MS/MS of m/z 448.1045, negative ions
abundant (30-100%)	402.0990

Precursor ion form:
[M+HCOO]-
Which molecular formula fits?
C18H20F3NO4S
Fragment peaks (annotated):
402.0990 C18H19F3NO4S-
Enter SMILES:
CCOc1ccc(S(=O)(=O)NCC(O)c2ccc(C(F)(F)F)cc2)cc1C
Instrument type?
Orbitrap ID-X
CE:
NCE 20%
